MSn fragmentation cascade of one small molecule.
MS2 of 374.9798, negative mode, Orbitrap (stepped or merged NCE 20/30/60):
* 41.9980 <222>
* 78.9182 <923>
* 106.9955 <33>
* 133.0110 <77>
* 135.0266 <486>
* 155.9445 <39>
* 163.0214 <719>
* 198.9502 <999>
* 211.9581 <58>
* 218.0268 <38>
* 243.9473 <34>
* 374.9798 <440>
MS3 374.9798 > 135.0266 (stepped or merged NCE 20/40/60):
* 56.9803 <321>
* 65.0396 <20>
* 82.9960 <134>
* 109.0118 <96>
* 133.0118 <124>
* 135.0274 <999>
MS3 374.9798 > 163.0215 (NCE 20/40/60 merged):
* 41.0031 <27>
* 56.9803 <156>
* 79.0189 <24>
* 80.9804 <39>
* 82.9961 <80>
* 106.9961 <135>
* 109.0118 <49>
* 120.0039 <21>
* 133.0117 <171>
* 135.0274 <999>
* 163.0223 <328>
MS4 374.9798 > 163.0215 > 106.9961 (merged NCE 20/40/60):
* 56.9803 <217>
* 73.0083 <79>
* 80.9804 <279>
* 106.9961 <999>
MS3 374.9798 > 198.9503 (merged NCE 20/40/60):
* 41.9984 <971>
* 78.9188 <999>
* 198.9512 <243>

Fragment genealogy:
C16H12BrN2O2S- -(C8H5BrN2O2)-> C8H7S-
C16H12BrN2O2S- -(C7H5BrN2O)-> C9H7OS- -(C3H4O)-> C6H3S-
C16H12BrN2O2S- -(C10H8OS)-> C6H4BrN2O-
{"adduct": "[M-H]-", "formula": "C16H13BrN2O2S", "smiles": "O=C(NCC(c1ccsc1)c1ccco1)c1cncc(Br)c1"}
